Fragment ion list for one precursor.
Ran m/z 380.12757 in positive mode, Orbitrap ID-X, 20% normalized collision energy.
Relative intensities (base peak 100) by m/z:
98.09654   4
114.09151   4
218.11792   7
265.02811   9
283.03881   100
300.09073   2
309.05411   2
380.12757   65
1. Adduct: [M+H]+
2. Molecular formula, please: C17H21N3O5S
3. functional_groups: amide; sulfonamide; benzene ring
4. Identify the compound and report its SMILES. c1(NS(=O)(=O)c2cccc(C(=O)N3CCOCC(C)C3)c2)cc(C)on1
